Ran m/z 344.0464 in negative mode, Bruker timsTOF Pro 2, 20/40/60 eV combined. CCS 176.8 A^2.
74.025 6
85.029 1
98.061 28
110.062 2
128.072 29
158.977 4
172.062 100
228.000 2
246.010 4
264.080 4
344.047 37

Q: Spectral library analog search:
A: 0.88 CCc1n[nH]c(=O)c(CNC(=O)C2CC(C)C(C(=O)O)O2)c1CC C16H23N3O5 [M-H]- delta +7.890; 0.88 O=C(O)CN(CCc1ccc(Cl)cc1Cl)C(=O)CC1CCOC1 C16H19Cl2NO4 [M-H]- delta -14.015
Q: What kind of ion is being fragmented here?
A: [M-H]-
Q: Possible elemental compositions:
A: C8H16ClF4N3O3S (-0.1 ppm), C15H17Cl2NO4 (+0.6 ppm), C12H19ClF2NO2PS (+1.8 ppm), C7H15ClF3N3O7 (-4.0 ppm), C14H14ClF2N3OS (+6.5 ppm); 106 CHNOPSFCl formulas within 10 ppm
Q: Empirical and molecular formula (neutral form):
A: C15H17Cl2NO4
Q: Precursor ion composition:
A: C15H16Cl2NO4-
Q: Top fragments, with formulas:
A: 172.062 C7H10NO4-, 128.072 C6H10NO2-, 98.061 C5H8NO-
Q: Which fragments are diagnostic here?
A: 74.025 = glycinate
Q: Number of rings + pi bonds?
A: 7
Q: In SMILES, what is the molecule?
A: O=C(O)CN(CCc1ccc(Cl)cc1Cl)C(=O)C1CCOC1
